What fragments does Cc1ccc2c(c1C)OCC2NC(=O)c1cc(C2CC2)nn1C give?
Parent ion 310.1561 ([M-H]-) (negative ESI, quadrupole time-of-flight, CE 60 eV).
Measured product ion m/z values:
Ion m/z: 121.0655 145.0648 135.0805 144.0571 146.0603 106.0420 131.0376 144.0446
Height: 1000 762 355 191 167 66 50 40
ion: [C8H9O-] [C10H9O-] [C9H11O-] [C8H6N3-] [C9H8NO-] [C5H4N3-] [C8H5NO-] [C9H6NO-]
Ion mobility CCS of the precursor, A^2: 186.3
